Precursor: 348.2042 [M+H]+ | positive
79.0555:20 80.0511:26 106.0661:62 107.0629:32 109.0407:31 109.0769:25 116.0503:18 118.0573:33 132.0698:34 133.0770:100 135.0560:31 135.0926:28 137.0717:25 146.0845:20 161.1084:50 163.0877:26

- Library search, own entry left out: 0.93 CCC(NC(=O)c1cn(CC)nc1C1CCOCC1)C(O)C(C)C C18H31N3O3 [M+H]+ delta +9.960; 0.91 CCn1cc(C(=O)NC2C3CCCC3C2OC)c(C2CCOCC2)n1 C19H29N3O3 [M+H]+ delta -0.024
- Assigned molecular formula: C17H25N5O3
- Structure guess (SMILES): CCn1cc(C(=O)N2CCN3C(=O)NCC3C2)c(C2CCOCC2)n1
- Which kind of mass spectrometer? Bruker timsTOF Pro 2
- Which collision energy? 60 eV
